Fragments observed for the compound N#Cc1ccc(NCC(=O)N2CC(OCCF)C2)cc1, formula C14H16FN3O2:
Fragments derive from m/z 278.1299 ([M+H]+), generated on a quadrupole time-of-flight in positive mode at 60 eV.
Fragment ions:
131.0611 999 C5H8FN2O+
130.0417 51
104.0500 403 C7H6N+
103.0419 195 C7H5N+
102.0345 607 C4H5FNO+
78.0347 23
77.0392 250 C3H6FO+
76.0202 21
75.0238 77 C3H4FO+
75.0195 32
74.0160 29
